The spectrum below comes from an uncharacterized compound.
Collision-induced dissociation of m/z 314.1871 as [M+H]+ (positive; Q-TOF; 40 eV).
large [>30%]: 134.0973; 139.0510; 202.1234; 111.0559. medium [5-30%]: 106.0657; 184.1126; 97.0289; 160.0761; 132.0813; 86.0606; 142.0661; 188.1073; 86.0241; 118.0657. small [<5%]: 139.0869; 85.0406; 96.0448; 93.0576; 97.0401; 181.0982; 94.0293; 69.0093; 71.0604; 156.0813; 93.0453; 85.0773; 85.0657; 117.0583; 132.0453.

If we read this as [M+H]+, the neutral should be 314.1871 - 1.0073 = 313.1798 Da.
Against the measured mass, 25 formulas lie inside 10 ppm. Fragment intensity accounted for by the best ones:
C15H24FN3O3 -1.1 ppm, 77%
C18H23N3O2 +2.5 ppm, 100%
C13H24ClN7 +5.3 ppm, 74%
C11H20FN9O +7.5 ppm, 74%
C15H27N3O2S -8.2 ppm, 77%
In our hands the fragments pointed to C18H23N3O2: +2.5 ppm, RDBE 9.
Main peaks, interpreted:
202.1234 C13H16NO+, loss of C5H8N2O
184.1126 C13H14N+, loss of C5H10N2O2
160.0761 C10H10NO+, loss of C8H14N2O
139.0510 C6H7N2O2+, loss of C12H17N
134.0973 C9H12N+, loss of C9H12N2O2
111.0559 C5H7N2O+, loss of C13H17NO
106.0657 C7H8N+, loss of C11H16N2O2
Give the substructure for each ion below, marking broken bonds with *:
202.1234 *CCCC(=O)N1c2ccccc2CC1C
160.0761 *C(=O)N1c2ccccc2CC1C
139.0510 *C(=O)CCCc1nc(*)no1
134.0973 *N1c2ccccc2CC1C
In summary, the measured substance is CC(C)c1noc(CCCC(=O)N2c3ccccc3CC2C)n1, of composition C18H23N3O2.
